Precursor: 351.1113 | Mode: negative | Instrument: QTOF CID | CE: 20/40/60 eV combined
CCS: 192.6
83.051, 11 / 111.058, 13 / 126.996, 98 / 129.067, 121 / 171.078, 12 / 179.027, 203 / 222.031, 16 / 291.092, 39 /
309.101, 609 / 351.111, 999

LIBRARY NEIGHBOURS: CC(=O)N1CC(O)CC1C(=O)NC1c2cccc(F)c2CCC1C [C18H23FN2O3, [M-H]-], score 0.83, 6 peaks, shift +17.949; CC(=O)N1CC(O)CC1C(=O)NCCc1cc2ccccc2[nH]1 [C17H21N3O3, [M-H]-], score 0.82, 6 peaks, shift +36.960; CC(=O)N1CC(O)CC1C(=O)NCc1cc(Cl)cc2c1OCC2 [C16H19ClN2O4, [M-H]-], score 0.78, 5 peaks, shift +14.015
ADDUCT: [M-H]-
NEUTRAL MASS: 352.1190
FORMULA: C17H21ClN2O4
FRAGMENTS: 309.101 C15H18ClN2O3-, 291.092 C15H16ClN2O2-, 179.027 C10H8ClO-, 129.067 C5H9N2O2-, 126.996 C6H4ClO-
SMILES: CC(=O)N1CC(O)CC1C(=O)NC1CCCOc2c(Cl)cccc21
